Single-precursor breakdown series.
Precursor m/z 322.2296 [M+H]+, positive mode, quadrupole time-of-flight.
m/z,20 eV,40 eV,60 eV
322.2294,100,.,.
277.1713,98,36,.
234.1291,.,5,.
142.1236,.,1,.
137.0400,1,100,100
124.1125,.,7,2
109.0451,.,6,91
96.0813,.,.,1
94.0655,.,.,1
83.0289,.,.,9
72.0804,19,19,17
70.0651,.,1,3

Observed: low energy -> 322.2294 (C18H29FN3O+) base peak; high energy -> 137.0400 (C8H6FO+) base peak.
formula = C18H28FN3O
smiles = Cc1cc(F)ccc1C(=O)NCC1CCN(CCN(C)C)CC1
